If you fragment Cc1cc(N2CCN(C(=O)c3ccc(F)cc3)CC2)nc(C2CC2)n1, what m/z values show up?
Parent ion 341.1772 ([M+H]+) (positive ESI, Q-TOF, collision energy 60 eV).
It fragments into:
  192.082 [9.8] <C11H11FNO+>
  176.119 [4.1] <C10H14N3+>
  162.103 [4.1]
  133.076 [5.2] <C8H9N2+>
  123.025 [100.0] <C7H4FO+>
  95.030 [50.4] <C6H4F+>
  83.061 [2.3] <C4H7N2+>
  75.024 [5.5]
  74.016 [2.7]
